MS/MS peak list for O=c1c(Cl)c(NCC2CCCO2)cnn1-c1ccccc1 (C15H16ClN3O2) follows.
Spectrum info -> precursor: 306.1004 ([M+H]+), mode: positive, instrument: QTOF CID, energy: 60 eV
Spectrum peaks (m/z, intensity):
65.0389:13[C5H5+] 77.0387:100[C6H5+] 87.9952:8 91.0415:7 92.0500:44 94.0657:14 104.0499:40 105.0442:7 116.0496:9 128.9854:11[C4H2ClN2O+] 130.0652:13 143.0604:14[C9H7N2+] 146.0121:11[C4H5ClN3O+] 150.0115:11 177.0225:7[C9H6ClN2+] 178.0293:10 205.0172:7[C10H6ClN2O+] 206.0251:7 222.0435:14[C10H9ClN3O+]
